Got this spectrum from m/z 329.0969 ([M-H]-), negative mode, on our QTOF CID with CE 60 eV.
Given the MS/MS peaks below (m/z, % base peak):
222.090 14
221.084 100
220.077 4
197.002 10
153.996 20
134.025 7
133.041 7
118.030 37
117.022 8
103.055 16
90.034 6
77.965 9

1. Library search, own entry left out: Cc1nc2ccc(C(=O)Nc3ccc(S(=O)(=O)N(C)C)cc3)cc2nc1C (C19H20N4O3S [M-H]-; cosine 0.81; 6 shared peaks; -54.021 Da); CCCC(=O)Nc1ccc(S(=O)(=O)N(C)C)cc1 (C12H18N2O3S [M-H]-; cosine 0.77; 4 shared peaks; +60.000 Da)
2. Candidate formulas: C17H18N2O3S (+1.1 ppm), C14H28Cl2S2 (+9.8 ppm), C10H19FN2O9 (-9.9 ppm); 74 CHNOPSFCl formulas within 10 ppm
3. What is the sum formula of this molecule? C17H18N2O3S
4. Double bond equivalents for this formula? 10
5. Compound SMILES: NS(=O)(=O)c1ccc(NC(=O)c2ccc(C3CCC3)cc2)cc1
